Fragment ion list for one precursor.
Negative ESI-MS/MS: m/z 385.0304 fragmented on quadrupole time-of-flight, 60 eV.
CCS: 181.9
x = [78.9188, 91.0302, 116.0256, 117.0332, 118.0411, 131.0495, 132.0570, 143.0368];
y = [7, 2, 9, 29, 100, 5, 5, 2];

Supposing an [M-H]- ion, M works out to 385.0304 + 1.0073 = 386.0377 Da.
The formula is C17H15BrN4O2 (-0.4 ppm, RDBE 12).
Candidate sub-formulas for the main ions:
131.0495 C9H7O-, loss of C8H7BrN4O
118.0411 C6H4N3-, loss of C11H10BrNO2
117.0332 C8H5O-, loss of C9H9BrN4O
116.0256 C6H2N3-, loss of C11H12BrNO2
78.9188 Br-, loss of C17H14N4O2; bromide
Taken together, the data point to O=C(c1ccc2nc[nH]c2n1)N1CCOC(c2cccc(Br)c2)C1 (C17H15BrN4O2).
Chiral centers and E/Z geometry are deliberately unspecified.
